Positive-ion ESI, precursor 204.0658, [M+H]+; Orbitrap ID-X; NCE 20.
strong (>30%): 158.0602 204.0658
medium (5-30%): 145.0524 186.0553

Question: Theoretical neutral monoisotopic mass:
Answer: 203.0582
Question: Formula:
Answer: C11H9NO3
Question: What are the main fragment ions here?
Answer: 186.0553 C11H8NO2+, 158.0602 C10H8NO+, 145.0524 C9H7NO+
Question: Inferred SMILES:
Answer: O=C(O)COc1cccc2cccnc12
